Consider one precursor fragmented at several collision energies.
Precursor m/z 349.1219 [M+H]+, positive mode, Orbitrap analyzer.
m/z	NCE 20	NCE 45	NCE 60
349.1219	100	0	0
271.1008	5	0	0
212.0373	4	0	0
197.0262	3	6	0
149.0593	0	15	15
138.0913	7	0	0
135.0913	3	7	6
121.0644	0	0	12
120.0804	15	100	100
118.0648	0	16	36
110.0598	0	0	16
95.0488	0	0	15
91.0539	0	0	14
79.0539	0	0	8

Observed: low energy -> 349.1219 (C17H21N2O4S+) base peak; high energy -> 120.0804 (C8H10N+) base peak.
{"formula": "C17H20N2O4S", "name": "3-{[(3-ethylpyridin-2-yl)methyl]sulfamoyl}-4,5-dimethylbenzoic acid", "smiles": "CCc1cccnc1CNS(=O)(=O)c1cc(C(=O)O)cc(C)c1C"}
